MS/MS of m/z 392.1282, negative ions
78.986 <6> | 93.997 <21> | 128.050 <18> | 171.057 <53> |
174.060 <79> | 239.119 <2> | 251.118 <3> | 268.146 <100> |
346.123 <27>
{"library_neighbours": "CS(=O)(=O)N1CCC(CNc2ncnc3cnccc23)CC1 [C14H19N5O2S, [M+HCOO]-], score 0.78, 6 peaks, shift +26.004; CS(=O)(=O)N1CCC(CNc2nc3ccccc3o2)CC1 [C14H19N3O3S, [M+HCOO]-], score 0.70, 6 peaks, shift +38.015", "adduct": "[M+HCOO]-", "neutral_mass": "347.1304", "formula": "C17H21N3O3S", "fragments": "346.123 C17H20N3O3S-; 268.146 C16H18N3O-; 174.060 C7H12NO2S-; 171.057 C10H7N2O-; 93.997 CH4NO2S-", "groups": "amide, sulfonamide, benzene ring, pyridine, piperidine", "smiles": "n1cccc2cc(C(=O)NCC3CCN(S(C)(=O)=O)CC3)ccc12", "instrument": "Bruker timsTOF Pro 2", "collision_energy": "40 eV", "ccs": "192.5"}
